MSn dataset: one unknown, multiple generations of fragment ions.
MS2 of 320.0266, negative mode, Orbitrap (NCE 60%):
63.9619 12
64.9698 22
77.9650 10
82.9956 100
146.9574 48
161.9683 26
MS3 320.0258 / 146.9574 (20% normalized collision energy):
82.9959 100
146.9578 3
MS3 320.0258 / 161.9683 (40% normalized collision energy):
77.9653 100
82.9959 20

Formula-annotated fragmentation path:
C11H14NO6S2-, minus C7H11NO4 gives C4H3O2S2-
C11H14NO6S2-, minus C7H10O4 gives C4H4NO2S2-
- Fragmented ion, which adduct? [M+HCOO]-
- Neutral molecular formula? C10H13NO4S2
- SMILES: O=C(O)C1CCN(S(=O)(=O)c2cccs2)CC1
